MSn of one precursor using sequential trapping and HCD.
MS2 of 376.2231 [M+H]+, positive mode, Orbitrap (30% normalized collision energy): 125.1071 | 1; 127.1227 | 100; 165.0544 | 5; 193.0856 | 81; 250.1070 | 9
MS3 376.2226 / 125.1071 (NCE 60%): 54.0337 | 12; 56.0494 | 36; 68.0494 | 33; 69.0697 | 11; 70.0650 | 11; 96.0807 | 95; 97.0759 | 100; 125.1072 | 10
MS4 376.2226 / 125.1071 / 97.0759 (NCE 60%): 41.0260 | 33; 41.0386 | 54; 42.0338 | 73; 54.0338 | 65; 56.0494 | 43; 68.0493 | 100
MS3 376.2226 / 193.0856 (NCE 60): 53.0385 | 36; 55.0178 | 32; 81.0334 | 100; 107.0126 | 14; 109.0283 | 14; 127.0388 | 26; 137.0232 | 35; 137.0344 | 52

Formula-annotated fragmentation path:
C20H30N3O4+, minus C13H17NO4 gives C7H13N2+, minus C2H4 gives C5H9N2+
C20H30N3O4+, minus C9H17N3O gives C11H13O3+
Neutral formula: C20H29N3O4. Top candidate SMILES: CCOc1ccc(C(=O)NCC(=O)N2CCN3CCCC3C2)cc1OCC.
